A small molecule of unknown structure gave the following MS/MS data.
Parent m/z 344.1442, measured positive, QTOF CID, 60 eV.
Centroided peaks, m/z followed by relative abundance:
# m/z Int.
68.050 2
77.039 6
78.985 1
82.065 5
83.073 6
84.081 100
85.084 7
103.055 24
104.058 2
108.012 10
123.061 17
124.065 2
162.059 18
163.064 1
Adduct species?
[M+H]+
What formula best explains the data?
C15H22FN3O3S
What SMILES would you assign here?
CS(=O)(=O)N1CCCC(NC(=O)NCCc2ccc(F)cc2)C1
